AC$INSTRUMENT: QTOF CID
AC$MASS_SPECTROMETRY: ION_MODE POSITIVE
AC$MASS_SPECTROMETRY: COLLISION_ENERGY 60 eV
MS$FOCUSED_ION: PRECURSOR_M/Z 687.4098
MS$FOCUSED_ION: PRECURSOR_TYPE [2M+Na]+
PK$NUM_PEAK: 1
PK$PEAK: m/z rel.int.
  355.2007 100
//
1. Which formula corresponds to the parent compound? C19H28N2O3
2. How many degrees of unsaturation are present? 7
